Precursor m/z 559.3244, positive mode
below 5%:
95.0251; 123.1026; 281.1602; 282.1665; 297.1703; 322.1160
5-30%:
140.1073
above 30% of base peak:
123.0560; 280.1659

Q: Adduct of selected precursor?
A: [2M+H]+
Q: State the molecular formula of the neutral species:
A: C14H21N3O3
Q: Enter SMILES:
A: CCn1cc(C(=O)N2CCCCC2CCC(=O)O)cn1
Q: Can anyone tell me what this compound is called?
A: 3-[1-(1-ethyl-1H-pyrazole-4-carbonyl)piperidin-2-yl]propanoic acid
Q: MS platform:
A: Bruker timsTOF Pro 2
Q: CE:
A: stepped 20/40/60 eV
Q: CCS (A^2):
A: 225.0
